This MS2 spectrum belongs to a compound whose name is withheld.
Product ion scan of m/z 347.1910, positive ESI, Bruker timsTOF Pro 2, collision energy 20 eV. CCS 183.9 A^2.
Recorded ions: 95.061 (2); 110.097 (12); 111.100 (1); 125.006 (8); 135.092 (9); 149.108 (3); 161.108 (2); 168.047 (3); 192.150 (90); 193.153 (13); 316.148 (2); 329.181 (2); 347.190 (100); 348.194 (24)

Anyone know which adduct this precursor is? [M+H]+
Mass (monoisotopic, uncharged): 346.1827
m/z 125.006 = C6H5OS+
Deduce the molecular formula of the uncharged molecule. C18H26N4OS
How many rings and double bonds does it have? 8
Proposed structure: C1(c2cnn(C)c2)C(CN(C)C(=O)c2cscc2C)CCCN1C
Which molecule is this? N,4-dimethyl-N-{[(2R,3S)-1-methyl-2-(1-methyl-1H-pyrazol-4-yl)piperidin-3-yl]methyl}thiophene-3-carboxamide
